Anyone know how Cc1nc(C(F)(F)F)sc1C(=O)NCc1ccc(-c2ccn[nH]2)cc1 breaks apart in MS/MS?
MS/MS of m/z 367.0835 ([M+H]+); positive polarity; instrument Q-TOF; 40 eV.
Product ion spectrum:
**strong [> 30 %]** 157.077
**medium [5–30 %]** 128.062,129.070,193.989 [C6H3F3NOS+]
**weak [≤ 5 %]** 127.055,145.076 [C9H9N2+],148.003 [C5H4F2NS+]
